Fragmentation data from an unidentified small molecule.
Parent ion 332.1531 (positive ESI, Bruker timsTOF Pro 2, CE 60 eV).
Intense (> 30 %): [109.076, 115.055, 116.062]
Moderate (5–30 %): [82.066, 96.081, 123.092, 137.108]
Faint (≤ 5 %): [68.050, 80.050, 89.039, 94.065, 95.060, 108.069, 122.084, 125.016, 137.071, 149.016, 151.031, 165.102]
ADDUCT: [M+H]+
NEUTRAL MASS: 331.1451
PRECURSOR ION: C18H23ClN3O+
FRAGMENTS: 116.062 C9H8+; 115.055 C9H7+; 109.076 C6H9N2+
DIAGNOSTIC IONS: 125.016 = chlorobenzyl
FORMULA: C18H22ClN3O
SMILES: c1(CC(=O)NC2CC2c2cccc(Cl)c2)c(C)nn(CC)c1C
